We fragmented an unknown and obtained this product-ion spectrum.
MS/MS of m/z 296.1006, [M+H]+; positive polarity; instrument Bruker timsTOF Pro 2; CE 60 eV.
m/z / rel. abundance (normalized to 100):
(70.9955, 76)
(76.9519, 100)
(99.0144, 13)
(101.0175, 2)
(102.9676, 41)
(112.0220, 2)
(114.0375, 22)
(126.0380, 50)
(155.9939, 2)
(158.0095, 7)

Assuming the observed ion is [M+H]+, M is 296.1006 - 1.0073 = 295.0933 Da.
Entry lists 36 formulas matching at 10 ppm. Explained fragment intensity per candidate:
C9H18FN5OS2 -1.2 ppm, 100%
C12H17N5S2 +2.7 ppm, 100%
C11H22ClN3S2 -3.5 ppm, 99%
Rather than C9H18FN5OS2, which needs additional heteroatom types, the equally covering C12H17N5S2 is selected (+2.7 ppm, RDBE 7).
Top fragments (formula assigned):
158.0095 C6H8NS2+, loss of C6H10N4
126.0380 C6H8NS+, loss of C6H10N4S
114.0375 C5H8NS+, loss of C7H10N4S
99.0144 C4H5NS+, loss of C8H13N4S
Product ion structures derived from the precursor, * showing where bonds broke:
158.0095 *SCc1csc(CC)n1
126.0380 *Cc1csc(CC)n1
114.0375 *c1csc(CC)n1
We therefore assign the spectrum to CCc1nc(CSc2nnnn2C2CCCC2)cs1, a compound of formula C12H17N5S2.
